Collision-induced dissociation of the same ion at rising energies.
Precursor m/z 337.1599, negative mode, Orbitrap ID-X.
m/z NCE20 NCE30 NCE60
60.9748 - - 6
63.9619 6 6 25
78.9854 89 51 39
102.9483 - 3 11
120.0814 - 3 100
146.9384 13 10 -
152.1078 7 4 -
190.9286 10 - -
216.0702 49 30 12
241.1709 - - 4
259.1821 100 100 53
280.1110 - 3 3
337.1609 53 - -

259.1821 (C16H23N2O-) rules the low-energy spectrum, and 120.0814 (C8H10N-) rules the high-energy one.
- Identify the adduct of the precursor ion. [M-H]-
- MS2 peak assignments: 259.1821 C16H23N2O-; 216.0702 C9H14NO3S-; 120.0814 C8H10N-; 78.9854 CH3O2S-; 63.9619 O2S-
- Composition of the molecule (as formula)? C17H26N2O3S
- Structure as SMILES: Cc1ccc(C)c(NC(=O)CN(C2CCCCC2)S(C)(=O)=O)c1
- Exam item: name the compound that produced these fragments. 2-[cyclohexyl(methylsulfonyl)amino]-N-(2,5-dimethylphenyl)acetamide
